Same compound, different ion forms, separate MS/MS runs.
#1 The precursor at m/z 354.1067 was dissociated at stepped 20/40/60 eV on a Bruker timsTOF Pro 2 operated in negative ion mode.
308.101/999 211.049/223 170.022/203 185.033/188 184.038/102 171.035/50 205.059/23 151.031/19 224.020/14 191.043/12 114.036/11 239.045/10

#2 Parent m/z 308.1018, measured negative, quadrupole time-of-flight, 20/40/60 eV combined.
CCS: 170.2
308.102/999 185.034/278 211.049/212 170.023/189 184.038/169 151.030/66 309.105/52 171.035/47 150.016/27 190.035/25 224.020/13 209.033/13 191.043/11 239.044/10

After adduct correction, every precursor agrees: 309.1085 from 354.1067 as [M+HCOO]-; 309.1091 from 308.1018 as [M-H]-.
Predicted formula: C15H14F3N3O
Annotate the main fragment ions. from the [M+HCOO]- precursor, 308.101 C15H13F3N3O-, 211.049 C10H6F3N2-, 185.033 C8H4F3N2-, 184.038 C9H5F3N-, 170.022 C8H3F3N-
SMILES: N#Cc1ccc(NC2CCN(C3CC3)C2=O)cc1C(F)(F)F
